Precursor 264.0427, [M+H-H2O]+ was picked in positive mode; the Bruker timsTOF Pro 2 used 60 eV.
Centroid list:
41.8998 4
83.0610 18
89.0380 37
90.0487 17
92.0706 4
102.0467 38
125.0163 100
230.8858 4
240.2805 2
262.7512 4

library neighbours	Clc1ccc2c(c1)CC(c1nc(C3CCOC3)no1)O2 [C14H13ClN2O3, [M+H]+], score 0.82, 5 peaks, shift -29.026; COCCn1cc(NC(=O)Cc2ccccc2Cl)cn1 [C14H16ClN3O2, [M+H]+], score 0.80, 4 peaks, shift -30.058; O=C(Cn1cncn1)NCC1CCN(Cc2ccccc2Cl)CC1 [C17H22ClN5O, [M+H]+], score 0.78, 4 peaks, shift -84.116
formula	C13H12ClNO4
fragments	125.0163 C7H6Cl+, 102.0467 C8H6+, 89.0380 C7H5+
groups	carboxylic acid; amide; benzene ring; aryl chloride
smiles	O=C(NC1(C(=O)O)CC1)C1Cc2cc(Cl)ccc2O1
